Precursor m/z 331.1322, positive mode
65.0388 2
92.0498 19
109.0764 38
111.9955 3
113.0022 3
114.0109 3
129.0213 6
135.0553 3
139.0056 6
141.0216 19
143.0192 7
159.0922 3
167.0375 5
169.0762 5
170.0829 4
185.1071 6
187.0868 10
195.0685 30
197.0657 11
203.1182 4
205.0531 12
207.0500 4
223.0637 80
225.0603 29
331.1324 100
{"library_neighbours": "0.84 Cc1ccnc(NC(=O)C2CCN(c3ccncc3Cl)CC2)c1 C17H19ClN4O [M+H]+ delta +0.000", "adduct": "[M+H]+", "formula": "C17H19ClN4O", "fragments": "223.0637 C11H12ClN2O+, 195.0685 C10H12ClN2+, 109.0764 C6H9N2+", "rdbe": "10", "groups": "amide; pyridine; piperidine; aryl chloride", "smiles": "Cc1cccc(NC(=O)C2CCN(c3ccncc3Cl)CC2)n1", "instrument": "Bruker timsTOF Pro 2", "collision_energy": "stepped 20/40/60 eV", "ccs": "181.9"}
